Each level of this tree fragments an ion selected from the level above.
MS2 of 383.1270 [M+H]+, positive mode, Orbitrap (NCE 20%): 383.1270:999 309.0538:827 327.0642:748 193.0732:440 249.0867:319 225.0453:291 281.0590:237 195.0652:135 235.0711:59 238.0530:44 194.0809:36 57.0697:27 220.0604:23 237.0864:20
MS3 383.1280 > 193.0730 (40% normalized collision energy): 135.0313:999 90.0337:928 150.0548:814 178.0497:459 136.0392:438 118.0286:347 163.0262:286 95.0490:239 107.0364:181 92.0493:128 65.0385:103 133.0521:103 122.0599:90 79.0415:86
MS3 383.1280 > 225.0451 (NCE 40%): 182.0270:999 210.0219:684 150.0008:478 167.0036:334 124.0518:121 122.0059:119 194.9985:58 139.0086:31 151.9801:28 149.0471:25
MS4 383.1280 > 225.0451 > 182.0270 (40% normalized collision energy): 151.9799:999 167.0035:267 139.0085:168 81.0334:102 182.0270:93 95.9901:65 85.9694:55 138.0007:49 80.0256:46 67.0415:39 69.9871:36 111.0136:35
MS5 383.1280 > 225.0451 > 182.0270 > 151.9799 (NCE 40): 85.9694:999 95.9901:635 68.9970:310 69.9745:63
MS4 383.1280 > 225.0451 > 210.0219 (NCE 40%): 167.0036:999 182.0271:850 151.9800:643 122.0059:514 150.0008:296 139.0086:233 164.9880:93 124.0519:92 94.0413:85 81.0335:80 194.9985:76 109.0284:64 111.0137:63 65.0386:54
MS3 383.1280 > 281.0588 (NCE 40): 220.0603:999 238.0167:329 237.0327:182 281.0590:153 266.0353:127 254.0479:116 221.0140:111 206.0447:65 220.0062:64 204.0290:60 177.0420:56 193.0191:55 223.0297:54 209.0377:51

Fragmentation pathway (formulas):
C17H23N2O6S+ -(C5H10O2)-> C12H13N2O4S+
Question: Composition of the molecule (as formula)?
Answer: C17H22N2O6S
Question: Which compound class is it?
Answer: Anisoles
Question: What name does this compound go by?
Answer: butyl {[5-(3,4,5-trimethoxyphenyl)-1,3,4-oxadiazol-2-yl]sulfanyl}acetate
Question: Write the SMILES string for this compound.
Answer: CCCCOC(=O)CSc1nnc(-c2cc(OC)c(OC)c(OC)c2)o1
